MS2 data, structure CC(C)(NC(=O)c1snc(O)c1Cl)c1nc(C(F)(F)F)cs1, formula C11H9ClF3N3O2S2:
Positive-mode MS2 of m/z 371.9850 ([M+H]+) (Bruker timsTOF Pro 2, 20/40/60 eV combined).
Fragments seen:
strong (>30%): 174.0186 194.0248
medium (5-30%): 106.9765 178.9679
weak (<5%): 86.9704 92.0500 135.9622 161.9414 371.9852
